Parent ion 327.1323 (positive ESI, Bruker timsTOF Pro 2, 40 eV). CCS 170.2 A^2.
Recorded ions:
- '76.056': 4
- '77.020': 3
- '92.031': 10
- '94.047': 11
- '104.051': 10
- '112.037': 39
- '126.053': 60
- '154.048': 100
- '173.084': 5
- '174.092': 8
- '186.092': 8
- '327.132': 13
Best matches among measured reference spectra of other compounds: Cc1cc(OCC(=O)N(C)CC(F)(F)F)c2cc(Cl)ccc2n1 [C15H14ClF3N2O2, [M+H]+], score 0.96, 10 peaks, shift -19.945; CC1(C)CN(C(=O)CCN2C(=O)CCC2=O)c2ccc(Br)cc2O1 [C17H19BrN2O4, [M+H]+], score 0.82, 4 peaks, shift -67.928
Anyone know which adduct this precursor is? [M+H]+
Assigned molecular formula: C16H17F3N2O2
Compute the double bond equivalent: 8
functional_groups: amide; benzene ring; pyridine; trifluoromethyl
Proposed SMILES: CCc1cc(OCC(=O)N(C)CC(F)(F)F)c2ccccc2n1
